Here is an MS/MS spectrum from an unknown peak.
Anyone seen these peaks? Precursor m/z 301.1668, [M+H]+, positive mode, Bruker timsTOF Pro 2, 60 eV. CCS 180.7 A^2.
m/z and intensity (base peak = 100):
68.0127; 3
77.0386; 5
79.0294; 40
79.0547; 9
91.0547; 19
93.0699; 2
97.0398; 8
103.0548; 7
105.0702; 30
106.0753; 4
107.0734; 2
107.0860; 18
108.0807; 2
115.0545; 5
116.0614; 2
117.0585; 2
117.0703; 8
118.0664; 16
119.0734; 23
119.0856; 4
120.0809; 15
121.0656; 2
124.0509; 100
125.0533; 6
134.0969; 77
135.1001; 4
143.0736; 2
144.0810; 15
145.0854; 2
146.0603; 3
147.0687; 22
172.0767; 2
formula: C16H20N4O2
smiles: CCOc1cc(NCC(=O)Nc2c(C)cccc2C)ncn1
